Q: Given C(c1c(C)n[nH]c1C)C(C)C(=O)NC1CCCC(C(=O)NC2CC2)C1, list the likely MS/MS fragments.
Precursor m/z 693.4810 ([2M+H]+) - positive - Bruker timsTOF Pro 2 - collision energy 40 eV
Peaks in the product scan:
165.103; 10 (C9H13N2O+) / 290.187; 6 (C16H24N3O2+) / 347.245; 100 (C19H31N4O2+)
Ion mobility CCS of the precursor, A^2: 258.4
